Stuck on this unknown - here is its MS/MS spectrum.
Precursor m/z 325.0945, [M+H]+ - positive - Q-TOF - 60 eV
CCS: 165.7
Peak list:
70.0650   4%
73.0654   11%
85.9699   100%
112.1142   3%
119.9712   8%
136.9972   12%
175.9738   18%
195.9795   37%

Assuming [M+H]+, subtracting the adduct gives 325.0945 - 1.0073 = 324.0872 Da for the neutral.
Of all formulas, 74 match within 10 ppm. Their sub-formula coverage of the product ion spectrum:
C12H19F2N2O2PS -0.2 ppm, 99%
C13H19ClF2N2OS -0.8 ppm, 99%
C11H15F3N4O2S +1.4 ppm, 99%
C14H14F2N4OS +4.9 ppm, 99%
Coverage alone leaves C11H15F3N4O2S and C14H14F2N4OS tied. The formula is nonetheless C11H15F3N4O2S (+1.4 ppm, RDBE 5).
My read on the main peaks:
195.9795 C4HF3N3OS+, loss of C7H15NO
136.9972 C3H3F2N2S+, loss of C8H13FN2O2
119.9712 C3F2NS+, loss of C8H16FN3O2
73.0654 C4H9O+, loss of C7H7F3N4OS
70.0650 C4H8N+, loss of C7H8F3N3O2S
Fragment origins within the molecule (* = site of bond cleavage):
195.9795 *C(=O)Nc1nnc(C(F)(F)F)s1
73.0654 *CCCCO
70.0650 *CN(*)C1CC1
Annotation: C(F)(F)(F)c1nnc(NC(=O)N(CCCCO)C2CC2)s1, C11H15F3N4O2S
